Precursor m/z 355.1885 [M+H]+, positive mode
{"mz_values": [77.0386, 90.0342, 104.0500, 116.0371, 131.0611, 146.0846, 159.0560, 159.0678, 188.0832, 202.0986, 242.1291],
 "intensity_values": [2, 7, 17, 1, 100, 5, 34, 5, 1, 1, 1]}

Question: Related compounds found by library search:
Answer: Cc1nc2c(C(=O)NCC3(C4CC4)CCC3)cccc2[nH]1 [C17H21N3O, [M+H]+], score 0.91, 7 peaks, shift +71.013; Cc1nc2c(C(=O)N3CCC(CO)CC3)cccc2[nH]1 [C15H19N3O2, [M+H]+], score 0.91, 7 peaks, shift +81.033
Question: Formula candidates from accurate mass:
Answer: C18H22N6O2 (+2.3 ppm), C10H23F5N6O2 (+2.7 ppm), C14H27FN2O7 (+2.8 ppm), C14H30N2O6S (-3.5 ppm), C15H23F5N4 (-8.7 ppm); 51 CHNOPSFCl formulas within 10 ppm
Question: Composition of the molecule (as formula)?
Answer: C18H22N6O2
Question: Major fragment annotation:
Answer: 159.0678 C8H7N4+; 159.0560 C9H7N2O+; 131.0611 C8H7N2+; 90.0342 C6H4N+
Question: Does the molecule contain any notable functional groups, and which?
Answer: amide; benzene ring; piperidine; imidazole
Question: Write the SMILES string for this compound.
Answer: Cc1nc2cc(C(=O)N3CCC(c4nc(N(C)C)no4)CC3)ccc2[nH]1
Question: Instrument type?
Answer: Bruker timsTOF Pro 2
Question: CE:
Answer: 60 eV
Question: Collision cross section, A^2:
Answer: 189.2
